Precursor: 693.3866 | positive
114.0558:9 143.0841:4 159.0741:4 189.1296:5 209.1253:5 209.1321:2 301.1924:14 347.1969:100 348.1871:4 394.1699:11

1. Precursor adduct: [2M+H]+
2. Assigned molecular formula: C19H26N2O4
3. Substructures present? carboxylic acid, amide, secondary amine, benzene ring, pyrrolidine
4. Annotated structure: Cc1ccccc1C1(CNC(=O)C2CCC(C(=O)O)N2)CCOCC1
5. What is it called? (2S,5R)-5-({[4-(2-methylphenyl)oxan-4-yl]methyl}carbamoyl)pyrrolidine-2-carboxylic acid
6. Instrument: Bruker timsTOF Pro 2
7. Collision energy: 20/40/60 eV combined
8. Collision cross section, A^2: 267.0
